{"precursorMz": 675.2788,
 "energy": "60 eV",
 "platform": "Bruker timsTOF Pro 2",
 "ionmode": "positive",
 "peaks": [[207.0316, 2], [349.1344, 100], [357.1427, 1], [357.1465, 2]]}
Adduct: [2M+Na]+
Formula: C16H20F2N2O3
